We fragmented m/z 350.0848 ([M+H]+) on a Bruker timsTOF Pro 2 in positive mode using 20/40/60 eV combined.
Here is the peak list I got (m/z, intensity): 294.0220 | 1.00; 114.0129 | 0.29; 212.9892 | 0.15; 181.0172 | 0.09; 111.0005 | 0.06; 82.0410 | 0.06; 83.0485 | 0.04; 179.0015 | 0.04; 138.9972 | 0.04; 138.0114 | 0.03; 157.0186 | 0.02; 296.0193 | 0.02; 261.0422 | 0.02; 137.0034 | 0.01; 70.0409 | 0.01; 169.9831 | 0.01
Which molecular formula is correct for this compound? C15H16ClN5OS
Output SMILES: CC(C)(C)n1ncnc1CSc1nnc(-c2cccc(Cl)c2)o1
Exam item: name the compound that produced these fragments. 2-{[(1-tert-butyl-1H-1,2,4-triazol-5-yl)methyl]sulfanyl}-5-(3-chlorophenyl)-1,3,4-oxadiazole
